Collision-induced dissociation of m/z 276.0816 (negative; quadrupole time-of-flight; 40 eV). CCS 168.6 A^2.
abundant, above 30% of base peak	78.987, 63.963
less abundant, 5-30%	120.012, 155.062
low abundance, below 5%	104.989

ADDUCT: [M-H]-
CANDIDATE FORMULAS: C7H14F3N3O5 (+1.2 ppm), C9H18ClF2NO4 (-1.3 ppm), C13H15N3O2S (+1.4 ppm), C6H18ClFN5O2P (+6.5 ppm), C15H16ClNO2 (+6.9 ppm); 30 CHNOPSFCl formulas within 10 ppm
FORMULA: C13H15N3O2S
SMILES: CC(NS(C)(=O)=O)c1ccc(-c2cncnc2)cc1
